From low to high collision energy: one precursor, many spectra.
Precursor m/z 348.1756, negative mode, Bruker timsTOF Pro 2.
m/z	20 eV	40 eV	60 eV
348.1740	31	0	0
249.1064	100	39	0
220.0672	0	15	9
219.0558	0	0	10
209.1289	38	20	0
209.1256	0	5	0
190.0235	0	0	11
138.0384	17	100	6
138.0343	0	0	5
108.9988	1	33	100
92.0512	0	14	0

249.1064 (C13H17N2OS-) rules the low-energy spectrum, and 108.9988 (C5H3NS-) rules the high-energy one.
Adduct	[M-H]-
Fragments	249.1064 C13H17N2OS-; 220.0672 C11H12N2OS-; 209.1289 C11H17N2O2-; 190.0235 C9H6N2OS-; 138.0384 C7H8NS-; 108.9988 C5H3NS-; 92.0512 C6H6N-
Formula	C18H27N3O2S
Smiles	O=C(c1ccnc(SCC)c1)N1CCCCC1C(=O)NC(C)(C)C
